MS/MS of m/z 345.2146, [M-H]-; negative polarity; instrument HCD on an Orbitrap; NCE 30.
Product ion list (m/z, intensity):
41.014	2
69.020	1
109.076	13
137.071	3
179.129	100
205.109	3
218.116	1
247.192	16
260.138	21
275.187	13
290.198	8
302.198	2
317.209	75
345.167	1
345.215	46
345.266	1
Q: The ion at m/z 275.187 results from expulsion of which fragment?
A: CH2N4
Q: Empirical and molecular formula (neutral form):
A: C16H26N8O
Q: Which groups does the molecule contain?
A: amide
Q: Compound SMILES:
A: n1(C(C(=O)Nc2n[nH]c(CCC3CCCC3)n2)C(C)CC)cnnn1
